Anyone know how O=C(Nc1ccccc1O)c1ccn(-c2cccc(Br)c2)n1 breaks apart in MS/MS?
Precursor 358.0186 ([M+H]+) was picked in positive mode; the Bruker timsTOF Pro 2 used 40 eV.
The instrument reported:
#m/e,Relative intensity,Ion
115.0420,3,
142.0531,28,C9H6N2+
143.0365,2,
170.0482,5,C10H6N2O+
248.9664,100,C10H6BrN2O+
340.0078,4,C16H11BrN3O+
CCS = 176.9
